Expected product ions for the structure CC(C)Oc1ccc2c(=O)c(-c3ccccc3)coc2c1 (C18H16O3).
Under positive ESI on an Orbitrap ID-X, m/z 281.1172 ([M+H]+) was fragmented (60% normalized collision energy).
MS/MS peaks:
{"mz": [55.0179, 103.0543, 137.0235, 153.0700, 155.0857, 165.0701, 183.0807, 239.0706], "intensity": [11, 15, 27, 21, 29, 78, 93, 100]}
